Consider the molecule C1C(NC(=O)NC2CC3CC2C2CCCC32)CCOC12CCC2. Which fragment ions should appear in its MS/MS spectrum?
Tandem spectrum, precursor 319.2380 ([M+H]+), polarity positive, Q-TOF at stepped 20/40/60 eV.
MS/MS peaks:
74.060 16 = C3H8NO+, 79.054 14 = C6H7+, 95.086 15 = C7H11+, 125.096 24 = C8H13O+, 135.117 10 = C10H15+, 142.123 100 = C8H16NO+, 195.150 33 = C11H19N2O+, 319.238 31 = C19H31N2O2+
CCS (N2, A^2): 182.2
